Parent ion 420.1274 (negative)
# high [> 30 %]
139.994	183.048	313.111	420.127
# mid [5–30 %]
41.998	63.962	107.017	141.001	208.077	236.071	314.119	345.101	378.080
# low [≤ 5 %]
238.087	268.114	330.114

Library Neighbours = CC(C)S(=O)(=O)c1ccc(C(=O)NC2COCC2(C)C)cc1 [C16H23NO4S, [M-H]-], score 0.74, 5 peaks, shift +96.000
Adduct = [M-H]-
Candidate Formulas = C24H23NO4S (-0.2 ppm), C13H28FN3O7S2 (-1.4 ppm), C21H24FNO5S (-3.0 ppm); 88 CHNOPSFCl formulas within 5 ppm
Formula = C24H23NO4S
Neutral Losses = C3H6 (propene) to 378.080
Diagnostic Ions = 41.998 = cyanate
Smiles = Cc1ccc(NC(=O)c2ccc(S(=O)(=O)C(C)C)cc2)c(C(=O)c2ccccc2)c1
Instrument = Orbitrap ID-X
Collision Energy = stepped or merged NCE 20/45/60
